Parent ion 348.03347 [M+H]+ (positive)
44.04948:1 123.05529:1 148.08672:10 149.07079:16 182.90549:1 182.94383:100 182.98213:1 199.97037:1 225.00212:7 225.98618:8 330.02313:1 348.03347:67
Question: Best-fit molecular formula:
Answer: C15H14BrN3O2
Question: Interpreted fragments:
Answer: 225.98618 C9H9BrNO+; 225.00212 C9H10BrN2+; 182.94383 C7H4BrO+; 149.07079 C8H9N2O+; 148.08672 C8H10N3+
Question: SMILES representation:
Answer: O=C(NCCNC(=O)c1ccccc1Br)c1ccncc1
Question: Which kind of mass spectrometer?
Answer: Orbitrap ID-X
Question: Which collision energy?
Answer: NCE 20
